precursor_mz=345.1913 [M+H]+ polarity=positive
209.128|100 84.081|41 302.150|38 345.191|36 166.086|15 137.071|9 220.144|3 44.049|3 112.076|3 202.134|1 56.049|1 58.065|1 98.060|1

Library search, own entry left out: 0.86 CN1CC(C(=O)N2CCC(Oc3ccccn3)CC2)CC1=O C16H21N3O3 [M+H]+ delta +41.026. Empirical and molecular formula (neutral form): C18H24N4O3. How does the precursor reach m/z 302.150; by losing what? C2H5N. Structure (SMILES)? C1(c2ccc(OCC3CCN(C(=O)C4CC(=O)N(C)C4)C3)nn2)CC1. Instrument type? Orbitrap ID-X. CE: NCE 30.
